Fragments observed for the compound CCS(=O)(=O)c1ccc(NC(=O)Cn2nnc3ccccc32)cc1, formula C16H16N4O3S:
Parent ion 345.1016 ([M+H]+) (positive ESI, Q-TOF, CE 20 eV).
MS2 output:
m=132.0447 h=30; m=133.0525 h=63;
m=186.0586 h=21; m=196.0999 h=28;
m=198.0586 h=50; m=224.0951 h=18;
m=226.0538 h=16; m=227.0614 h=19;
m=260.0746 h=24; m=289.1011 h=91;
m=317.0959 h=100; m=345.1018 h=35
